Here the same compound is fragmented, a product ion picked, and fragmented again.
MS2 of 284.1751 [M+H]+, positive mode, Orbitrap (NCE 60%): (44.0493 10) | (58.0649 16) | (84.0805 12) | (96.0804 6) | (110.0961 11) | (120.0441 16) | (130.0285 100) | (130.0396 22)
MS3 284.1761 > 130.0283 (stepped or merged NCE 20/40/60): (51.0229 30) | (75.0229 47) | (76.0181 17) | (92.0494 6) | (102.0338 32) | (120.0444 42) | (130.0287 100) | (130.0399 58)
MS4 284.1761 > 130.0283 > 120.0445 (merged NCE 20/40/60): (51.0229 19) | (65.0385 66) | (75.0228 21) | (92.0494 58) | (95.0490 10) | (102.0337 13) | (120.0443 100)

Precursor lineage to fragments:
C17H22N3O+ -(C9H18N2)-> C8H4NO+
Formula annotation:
C17H21N3O
Which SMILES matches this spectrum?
CN1CCCC2CN(C(=O)c3cccc(C#N)c3)CCC21
